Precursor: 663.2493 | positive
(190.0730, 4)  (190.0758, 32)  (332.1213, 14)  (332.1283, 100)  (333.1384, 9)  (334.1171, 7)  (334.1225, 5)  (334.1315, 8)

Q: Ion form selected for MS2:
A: [2M+H]+
Q: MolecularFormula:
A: C14H17N7OS
Q: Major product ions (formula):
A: 332.1283 C14H18N7OS+; 190.0730 C8H8N5O+
Q: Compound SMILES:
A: Cc1nc(CN(C)C(=O)CN(C)c2ncnc3nc[nH]c23)cs1
Q: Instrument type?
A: Bruker timsTOF Pro 2
Q: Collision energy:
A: 20 eV
